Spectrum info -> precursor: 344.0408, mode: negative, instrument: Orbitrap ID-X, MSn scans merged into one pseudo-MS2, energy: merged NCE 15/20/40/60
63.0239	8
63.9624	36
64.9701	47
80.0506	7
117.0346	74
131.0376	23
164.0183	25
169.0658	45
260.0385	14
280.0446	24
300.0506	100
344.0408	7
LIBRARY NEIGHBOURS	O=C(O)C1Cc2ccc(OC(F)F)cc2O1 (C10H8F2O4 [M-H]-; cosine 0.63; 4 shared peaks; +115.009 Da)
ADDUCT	[M-H]-
FORMULA	C14H13F2NO5S
FRAGMENTS	300.0506 C13H12F2NO3S-, 117.0346 C8H5O-, 64.9701 HO2S-
SMILES	O=C(O)C1CN(S(=O)(=O)c2cc3ccccc3o2)CCC1(F)F
